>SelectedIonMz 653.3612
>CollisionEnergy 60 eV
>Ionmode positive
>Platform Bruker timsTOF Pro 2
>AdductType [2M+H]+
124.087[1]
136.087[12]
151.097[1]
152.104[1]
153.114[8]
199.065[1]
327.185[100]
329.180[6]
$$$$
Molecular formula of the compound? C15H26N4O2S. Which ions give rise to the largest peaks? 153.114 C7H13N4+; 136.087 C7H10N3+. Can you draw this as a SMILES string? O=S(=O)(CCC1CCCCC1)NCc1nnc2n1CCCC2.
